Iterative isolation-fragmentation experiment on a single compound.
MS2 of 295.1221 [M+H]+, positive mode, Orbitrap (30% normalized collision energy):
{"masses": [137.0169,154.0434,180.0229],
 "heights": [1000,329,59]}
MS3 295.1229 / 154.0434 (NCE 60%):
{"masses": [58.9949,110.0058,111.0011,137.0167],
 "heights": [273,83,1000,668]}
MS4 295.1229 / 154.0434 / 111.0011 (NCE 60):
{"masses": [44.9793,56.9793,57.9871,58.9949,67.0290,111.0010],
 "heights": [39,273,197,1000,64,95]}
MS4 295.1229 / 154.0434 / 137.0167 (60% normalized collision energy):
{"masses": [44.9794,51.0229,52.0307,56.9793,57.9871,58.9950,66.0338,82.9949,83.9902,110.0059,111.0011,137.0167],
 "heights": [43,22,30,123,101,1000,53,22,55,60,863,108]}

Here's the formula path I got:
C13H19N4O2S+, minus C7H11NO2 gives C6H8N3S+, minus C2H5N gives C4H3N2S+
C13H19N4O2S+, minus C7H11NO2 gives C6H8N3S+, minus H3N gives C6H5N2S+
Q: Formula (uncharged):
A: C13H18N4O2S
Q: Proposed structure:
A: O=C(NCc1cn2ccsc2n1)NC1CCC(O)CC1
